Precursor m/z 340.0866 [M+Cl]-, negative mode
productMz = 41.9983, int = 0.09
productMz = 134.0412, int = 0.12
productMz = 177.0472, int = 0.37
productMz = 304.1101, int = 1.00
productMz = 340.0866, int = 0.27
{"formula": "C15H16FN3O3", "precursor_ion": "C15H16ClFN3O3-", "fragments": "304.1101 C15H15FN3O3-; 177.0472 C9H6FN2O-; 134.0412 C8H5FN-; 41.9983 CNO-", "diagnostic_ions": "41.9983 = cyanate", "smiles": "NC(=O)C1(O)CCN(C(=O)c2cc3c(F)cccc3[nH]2)CC1", "instrument": "Orbitrap ID-X", "collision_energy": "merged NCE 15/20/60"}
